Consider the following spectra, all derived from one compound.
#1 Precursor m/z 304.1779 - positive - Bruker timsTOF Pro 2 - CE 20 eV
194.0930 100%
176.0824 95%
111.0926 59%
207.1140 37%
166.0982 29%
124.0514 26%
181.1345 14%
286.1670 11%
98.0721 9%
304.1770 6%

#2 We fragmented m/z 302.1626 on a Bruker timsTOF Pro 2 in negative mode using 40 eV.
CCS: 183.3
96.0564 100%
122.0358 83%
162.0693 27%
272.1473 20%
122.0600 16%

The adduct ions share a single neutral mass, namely 303.1706 from 304.1779 as [M+H]+; 303.1699 from 302.1626 as [M-H]-.
{"formula": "C15H21N5O2", "fragments": "from the [M+H]+ precursor, 207.1140 C11H15N2O2+; 194.0930 C9H12N3O2+; 176.0824 C9H10N3O+; 166.0982 C8H12N3O+; 111.0926 C6H11N2+", "smiles": "c1c(C)n[nH]c1NC(=O)C1CCOC1c1c(C)nn(C)c1C"}
